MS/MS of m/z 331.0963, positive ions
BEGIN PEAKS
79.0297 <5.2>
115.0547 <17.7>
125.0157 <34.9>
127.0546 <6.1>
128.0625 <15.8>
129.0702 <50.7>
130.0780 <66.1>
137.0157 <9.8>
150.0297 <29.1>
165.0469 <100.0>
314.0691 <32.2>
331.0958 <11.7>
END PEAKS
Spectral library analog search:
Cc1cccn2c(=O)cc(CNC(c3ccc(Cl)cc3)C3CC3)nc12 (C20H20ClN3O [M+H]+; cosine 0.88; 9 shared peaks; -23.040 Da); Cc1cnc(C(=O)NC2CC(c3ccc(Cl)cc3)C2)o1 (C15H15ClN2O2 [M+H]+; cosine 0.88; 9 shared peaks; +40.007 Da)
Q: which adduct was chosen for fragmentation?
[M+H]+
Possible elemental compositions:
C16H15ClN4O2 (+2.0 ppm), C10H17ClF2N4O4 (-4.9 ppm), C14H19FN2O2S2 (+5.5 ppm); 81 CHNOPSFCl formulas within 10 ppm
Give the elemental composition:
C16H15ClN4O2
Fragmentation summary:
314.0691 C16H13ClN3O2+, 165.0469 C10H10Cl+, 130.0780 C10H10+, 129.0702 C10H9+, 125.0157 C7H6Cl+
Compound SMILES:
NC(=O)c1nccnc1C(=O)NCC1(c2ccccc2Cl)CC1
MS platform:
Bruker timsTOF Pro 2
Collision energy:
20/40/60 eV combined
CCS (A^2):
171.6
